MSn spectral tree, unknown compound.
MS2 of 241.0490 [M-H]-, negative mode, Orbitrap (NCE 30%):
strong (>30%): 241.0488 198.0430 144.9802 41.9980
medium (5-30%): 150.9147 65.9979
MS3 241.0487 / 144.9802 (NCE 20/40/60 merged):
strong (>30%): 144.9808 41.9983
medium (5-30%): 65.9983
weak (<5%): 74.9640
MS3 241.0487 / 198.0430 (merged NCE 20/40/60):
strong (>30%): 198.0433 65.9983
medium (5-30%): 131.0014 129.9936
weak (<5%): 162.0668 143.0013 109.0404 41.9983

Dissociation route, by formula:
C9H10ClN4O2-, minus C5H8N2 gives C4H2ClN2O2-
C9H10ClN4O2-, minus CHNO gives C8H9ClN3O-
{"formula": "C9H11ClN4O2", "smiles": "N=C1CCCN1Cc1nc(O)nc(O)c1Cl", "name": "Tipiracil"}
